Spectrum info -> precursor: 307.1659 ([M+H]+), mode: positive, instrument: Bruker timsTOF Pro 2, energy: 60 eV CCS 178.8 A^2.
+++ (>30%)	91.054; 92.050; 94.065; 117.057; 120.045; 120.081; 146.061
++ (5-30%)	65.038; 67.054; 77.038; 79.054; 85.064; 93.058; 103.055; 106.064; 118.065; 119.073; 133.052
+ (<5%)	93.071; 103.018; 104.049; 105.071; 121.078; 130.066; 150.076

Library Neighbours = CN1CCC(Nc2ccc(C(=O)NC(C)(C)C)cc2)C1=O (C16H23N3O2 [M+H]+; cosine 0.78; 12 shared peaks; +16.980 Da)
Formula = C16H22N2O4
Fragments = 146.061 C9H8NO+; 120.081 C8H10N+; 120.045 C7H6NO+; 117.057 C8H7N+; 92.050 C6H6N+
Smiles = CNC(=O)c1ccc(NC(=O)C(C)OCC2CCCO2)cc1
